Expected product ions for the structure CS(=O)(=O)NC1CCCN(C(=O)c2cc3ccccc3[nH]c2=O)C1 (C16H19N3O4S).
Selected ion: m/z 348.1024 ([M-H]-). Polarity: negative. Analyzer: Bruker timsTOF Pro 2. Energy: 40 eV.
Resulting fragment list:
m/z          rel_int      Ion
======================================
93.9977      100          CH4NO2S-
270.1252     50           C15H16N3O2-
144.0463     32           C9H6NO-
78.9732      10           HNO2S-
253.0992     9            C15H13N2O2-
253.0936     4
158.0600     2
CCS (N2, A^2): 179.0
